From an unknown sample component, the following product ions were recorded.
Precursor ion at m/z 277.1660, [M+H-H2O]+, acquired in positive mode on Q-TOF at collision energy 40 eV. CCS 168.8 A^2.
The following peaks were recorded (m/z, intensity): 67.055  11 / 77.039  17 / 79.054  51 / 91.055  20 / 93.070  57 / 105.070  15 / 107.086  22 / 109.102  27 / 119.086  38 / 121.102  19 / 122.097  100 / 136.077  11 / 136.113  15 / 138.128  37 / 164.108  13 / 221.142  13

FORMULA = C14H22N4O3
SMILES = Cc1nonc1CNC(=O)N1CCC2(O)CCCCC2C1
